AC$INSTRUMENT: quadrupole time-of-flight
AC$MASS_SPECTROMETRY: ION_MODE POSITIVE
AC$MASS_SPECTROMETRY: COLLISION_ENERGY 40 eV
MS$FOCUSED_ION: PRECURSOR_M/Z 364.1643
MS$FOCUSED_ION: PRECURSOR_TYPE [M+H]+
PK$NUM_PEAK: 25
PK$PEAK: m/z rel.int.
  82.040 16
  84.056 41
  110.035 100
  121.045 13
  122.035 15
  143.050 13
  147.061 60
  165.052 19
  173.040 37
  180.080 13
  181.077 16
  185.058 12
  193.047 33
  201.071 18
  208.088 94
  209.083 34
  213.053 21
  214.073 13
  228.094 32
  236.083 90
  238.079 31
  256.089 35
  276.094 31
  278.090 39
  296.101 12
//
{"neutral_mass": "363.1558", "precursor_ion": "C19H21F3N3O+", "fragments": "278.090 C14H11F3N3+; 236.083 C14H10N3O+; 147.061 C10H8F+; 110.035 C4H4N3O+; 84.056 C3H6N3+", "formula": "C19H20F3N3O", "rdbe": "10", "groups": "amide, benzene ring, pyrazole, trifluoromethyl", "smiles": "O=C(Nc1ccnn1C1CCCC1)C1CC1c1ccccc1C(F)(F)F"}
